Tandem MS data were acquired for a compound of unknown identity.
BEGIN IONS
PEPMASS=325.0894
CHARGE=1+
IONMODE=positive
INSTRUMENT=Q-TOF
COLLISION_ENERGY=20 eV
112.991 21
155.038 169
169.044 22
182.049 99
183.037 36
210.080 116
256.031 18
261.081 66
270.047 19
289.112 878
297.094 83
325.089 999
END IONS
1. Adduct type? [M+H]+
2. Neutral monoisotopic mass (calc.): 324.0812
3. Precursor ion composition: C14H18ClN4OS+
4. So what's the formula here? C14H17ClN4OS
5. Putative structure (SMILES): CCN(C(=O)c1nc(C(C)C)ncc1Cl)c1nc(C)cs1
